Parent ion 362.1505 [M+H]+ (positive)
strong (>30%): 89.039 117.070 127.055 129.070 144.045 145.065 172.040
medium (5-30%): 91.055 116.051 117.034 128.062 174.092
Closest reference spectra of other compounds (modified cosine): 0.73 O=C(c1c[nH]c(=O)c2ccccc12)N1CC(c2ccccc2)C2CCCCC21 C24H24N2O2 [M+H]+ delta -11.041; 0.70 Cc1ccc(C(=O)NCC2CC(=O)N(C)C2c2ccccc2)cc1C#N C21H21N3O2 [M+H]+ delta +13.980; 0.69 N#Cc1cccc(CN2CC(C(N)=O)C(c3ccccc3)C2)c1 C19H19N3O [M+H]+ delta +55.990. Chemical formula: C21H19N3O3. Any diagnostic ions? 91.055 = benzyl/tropylium. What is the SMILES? NC(=O)C1CN(C(=O)c2c[nH]c(=O)c3ccccc23)CC1c1ccccc1. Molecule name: rac-(3R,4S)-1-(1-oxo-1,2-dihydroisoquinoline-4-carbonyl)-4-phenylpyrrolidine-3-carboxamide. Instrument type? Bruker timsTOF Pro 2. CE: 60 eV. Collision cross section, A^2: 187.8.
